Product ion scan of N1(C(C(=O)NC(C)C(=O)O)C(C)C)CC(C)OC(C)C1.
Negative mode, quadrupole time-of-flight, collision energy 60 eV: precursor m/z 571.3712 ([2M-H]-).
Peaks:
strong (>30%): 88.0407 285.1816
medium (5-30%): 155.1194
weak (<5%): 126.0924 197.1661 241.1926
CCS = 244.3
